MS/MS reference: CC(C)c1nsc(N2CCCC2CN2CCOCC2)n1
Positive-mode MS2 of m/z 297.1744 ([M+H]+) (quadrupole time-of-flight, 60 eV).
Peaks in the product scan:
MZ	Height (%)	label
71.991	100
82.066	29	C5H8N+
87.002	22	C2H3N2S+
102.038	35
108.069	31	C6H8N2+
109.077	48	C6H9N2+
114.038	46
156.060	31	C6H10N3S+
